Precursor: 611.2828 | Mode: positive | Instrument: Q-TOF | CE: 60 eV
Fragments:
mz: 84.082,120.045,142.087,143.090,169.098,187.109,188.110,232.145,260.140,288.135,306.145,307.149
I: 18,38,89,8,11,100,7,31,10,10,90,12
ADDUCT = [2M+H]+
FORMULA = C15H19N3O4
GROUPS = carboxylic acid; amide; lactam; pyridine
SMILES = C(=O)(O)CN1CCCCC(NC(=O)Cc2cccnc2)C1=O
NAME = 2-{2-oxo-3-[2-(pyridin-3-yl)acetamido]azepan-1-yl}acetic acid
